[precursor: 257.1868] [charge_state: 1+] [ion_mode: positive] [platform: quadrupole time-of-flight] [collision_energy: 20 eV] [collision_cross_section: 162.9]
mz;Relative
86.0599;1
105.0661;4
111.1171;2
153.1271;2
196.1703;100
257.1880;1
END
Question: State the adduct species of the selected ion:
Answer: [M+H]+
Question: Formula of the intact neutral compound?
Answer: C13H24N2O3
Question: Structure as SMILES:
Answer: CC1(C)CCCCC1CC(=O)NCCOC(N)=O
